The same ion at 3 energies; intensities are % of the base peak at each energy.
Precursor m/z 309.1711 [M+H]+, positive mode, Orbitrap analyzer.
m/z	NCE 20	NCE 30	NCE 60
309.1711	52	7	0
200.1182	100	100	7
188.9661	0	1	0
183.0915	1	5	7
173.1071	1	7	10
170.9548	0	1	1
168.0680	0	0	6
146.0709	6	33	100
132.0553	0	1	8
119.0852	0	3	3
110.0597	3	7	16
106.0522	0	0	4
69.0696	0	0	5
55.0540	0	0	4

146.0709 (C8H8N3+) becomes the base peak at high energy, while 200.1182 (C12H14N3+) holds that role at low energy.
FRAGMENTS	200.1182 C12H14N3+, 146.0709 C8H8N3+, 110.0597 C6H8NO+
FORMULA	C18H20N4O
SMILES	Cc1cc(OCC2CCCN(c3cccnc3C#N)C2)ccn1
